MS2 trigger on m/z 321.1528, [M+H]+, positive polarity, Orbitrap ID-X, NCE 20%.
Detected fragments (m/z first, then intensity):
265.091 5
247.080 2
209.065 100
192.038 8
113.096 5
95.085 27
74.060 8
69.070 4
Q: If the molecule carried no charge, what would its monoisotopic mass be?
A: 320.1460
Q: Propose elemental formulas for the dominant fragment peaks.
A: 265.091 C9H12F3N4O2+, 209.065 C6H8F3N4O+, 192.038 C6H5F3N3O+, 113.096 C7H13O+, 95.085 C7H11+, 74.060 C3H8NO+, 69.070 C5H9+
Q: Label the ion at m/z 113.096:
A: C7H13O+
Q: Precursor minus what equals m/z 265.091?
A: C4H8
Q: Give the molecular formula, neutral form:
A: C13H19F3N4O2
Q: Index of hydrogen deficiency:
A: 5
Q: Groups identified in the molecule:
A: urea, pyrazole, trifluoromethyl
Q: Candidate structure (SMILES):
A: c1cn(CC(F)(F)F)nc1NC(=O)NC1CCOC(C)(C)C1
